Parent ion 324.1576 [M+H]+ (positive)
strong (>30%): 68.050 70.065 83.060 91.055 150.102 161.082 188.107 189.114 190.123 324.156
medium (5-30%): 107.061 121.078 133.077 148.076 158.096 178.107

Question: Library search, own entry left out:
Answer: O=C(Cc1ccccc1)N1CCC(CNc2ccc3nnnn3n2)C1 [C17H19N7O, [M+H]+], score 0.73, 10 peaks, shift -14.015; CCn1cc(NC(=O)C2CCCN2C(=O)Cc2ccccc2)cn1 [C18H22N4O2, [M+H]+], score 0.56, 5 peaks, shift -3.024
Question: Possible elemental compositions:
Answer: C14H26ClNO5 (+1.2 ppm), C15H21F4NO2 (-1.6 ppm), C18H20F3NO (+1.9 ppm), C16H17N7O (+2.7 ppm), C12H22F5NO3 (-5.1 ppm); 35 CHNOPSFCl formulas within 10 ppm
Question: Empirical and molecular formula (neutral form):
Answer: C16H17N7O
Question: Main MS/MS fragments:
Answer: 190.123 C12H16NO+; 188.107 C12H14NO+; 91.055 C7H7+; 83.060 C4H7N2+; 70.065 C4H8N+
Question: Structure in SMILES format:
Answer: O=C(Cc1ccccc1)N1CCC(Nc2ccc3nnnn3n2)C1
Question: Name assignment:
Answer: 2-phenyl-1-[3-({[1,2,3,4]tetrazolo[1,5-b]pyridazin-6-yl}amino)pyrrolidin-1-yl]ethan-1-one
Question: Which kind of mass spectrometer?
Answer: Bruker timsTOF Pro 2
Question: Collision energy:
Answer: 20 eV
Question: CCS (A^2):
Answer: 170.7
